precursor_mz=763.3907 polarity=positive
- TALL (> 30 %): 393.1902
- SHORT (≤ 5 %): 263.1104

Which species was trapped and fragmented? [2M+Na]+
Mass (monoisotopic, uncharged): 370.2005
What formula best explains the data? C20H26N4O3
Formula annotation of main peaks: 393.1902 C20H26N4NaO3+
Instrument: Bruker timsTOF Pro 2
Collision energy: 40 eV
CCS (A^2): 265.2
